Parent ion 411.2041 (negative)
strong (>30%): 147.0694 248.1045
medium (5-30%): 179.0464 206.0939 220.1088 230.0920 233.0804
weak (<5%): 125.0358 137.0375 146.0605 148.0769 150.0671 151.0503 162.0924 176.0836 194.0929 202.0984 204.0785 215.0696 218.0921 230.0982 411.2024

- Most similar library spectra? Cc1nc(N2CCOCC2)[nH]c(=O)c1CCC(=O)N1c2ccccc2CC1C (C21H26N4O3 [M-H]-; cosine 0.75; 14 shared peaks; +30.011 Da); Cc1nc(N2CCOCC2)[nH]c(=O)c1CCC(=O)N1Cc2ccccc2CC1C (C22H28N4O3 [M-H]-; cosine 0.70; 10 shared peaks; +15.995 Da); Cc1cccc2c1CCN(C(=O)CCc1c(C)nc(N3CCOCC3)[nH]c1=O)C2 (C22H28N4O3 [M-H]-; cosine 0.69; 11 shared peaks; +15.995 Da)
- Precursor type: [M-H]-
- Uncharged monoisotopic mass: 412.2111
- Molecular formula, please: C22H28N4O4
- Structure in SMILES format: COc1ccc2c(c1)CCCN2C(=O)CCc1c(C)nc(N2CCOCC2)[nH]c1=O
- Which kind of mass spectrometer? Bruker timsTOF Pro 2
- CE: 40 eV
- CCS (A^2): 201.8
